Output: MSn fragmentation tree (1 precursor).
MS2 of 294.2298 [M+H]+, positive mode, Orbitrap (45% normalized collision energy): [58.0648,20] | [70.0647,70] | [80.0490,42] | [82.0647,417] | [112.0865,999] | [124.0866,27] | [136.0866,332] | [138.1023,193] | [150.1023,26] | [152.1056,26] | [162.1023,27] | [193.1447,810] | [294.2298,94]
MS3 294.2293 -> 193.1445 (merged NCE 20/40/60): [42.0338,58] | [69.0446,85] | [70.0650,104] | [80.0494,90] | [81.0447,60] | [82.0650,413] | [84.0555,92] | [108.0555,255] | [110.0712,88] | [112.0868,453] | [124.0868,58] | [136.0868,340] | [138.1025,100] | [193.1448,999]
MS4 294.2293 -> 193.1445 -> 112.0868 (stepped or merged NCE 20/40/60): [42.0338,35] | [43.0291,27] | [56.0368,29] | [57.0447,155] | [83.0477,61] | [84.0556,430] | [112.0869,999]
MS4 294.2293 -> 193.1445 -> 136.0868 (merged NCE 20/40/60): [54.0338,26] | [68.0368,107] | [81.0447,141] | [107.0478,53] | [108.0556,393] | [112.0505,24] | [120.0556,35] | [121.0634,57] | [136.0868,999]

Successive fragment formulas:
C15H28N5O+ -(C5H11NO)-> C10H17N4+ -(C5H7N)-> C5H10N3+
C15H28N5O+ -(C5H11NO)-> C10H17N4+ -(C3H7N)-> C7H10N3+
formula	C15H27N5O
smiles	CCN(CC)C(=O)CN1CCN(c2nccn2CC)CC1
